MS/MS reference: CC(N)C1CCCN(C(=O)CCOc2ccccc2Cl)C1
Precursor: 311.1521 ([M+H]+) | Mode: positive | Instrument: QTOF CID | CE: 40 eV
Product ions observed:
<peaks>
Mz 70.0649; I 39
Mz 82.0642; I 31
Mz 84.0807; I 54
Mz 95.0857; I 79
Mz 96.0446; I 31
Mz 110.0970; I 37
Mz 112.1123; I 1000
Mz 113.0153; I 60
Mz 138.0913; I 92
Mz 141.0103; I 309
Mz 163.0393; I 102
Mz 165.1392; I 25
Mz 166.1224; I 199
Mz 183.0212; I 129
</peaks>
CCS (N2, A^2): 165.7
